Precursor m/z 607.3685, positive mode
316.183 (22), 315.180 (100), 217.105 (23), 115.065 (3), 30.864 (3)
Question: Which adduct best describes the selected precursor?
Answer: [2M+Na]+
Question: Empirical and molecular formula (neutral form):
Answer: C15H24N4O2
Question: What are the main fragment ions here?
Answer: 315.180 C15H24N4NaO2+; 217.105 C9H14N4NaO+
Question: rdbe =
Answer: 6
Question: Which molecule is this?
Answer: 2-(1-hydroxycyclohexyl)-1-[2-(1H-1,2,4-triazol-3-yl)piperidin-1-yl]ethan-1-one
Question: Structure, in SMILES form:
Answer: OC1(CC(=O)N2CCCCC2c2nc[nH]n2)CCCCC1
Question: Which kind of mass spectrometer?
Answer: Bruker timsTOF Pro 2
Question: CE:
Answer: 60 eV
Question: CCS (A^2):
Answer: 236.4
